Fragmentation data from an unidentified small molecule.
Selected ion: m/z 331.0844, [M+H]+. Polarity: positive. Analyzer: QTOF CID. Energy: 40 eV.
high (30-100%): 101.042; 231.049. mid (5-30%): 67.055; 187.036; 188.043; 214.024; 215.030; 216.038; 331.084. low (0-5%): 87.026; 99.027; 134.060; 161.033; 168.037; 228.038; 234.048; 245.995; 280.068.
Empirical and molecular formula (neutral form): C13H13F3N4OS. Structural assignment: FC(F)(F)c1nc(C(=O)NC2CCCSC2)c2cnccn12.
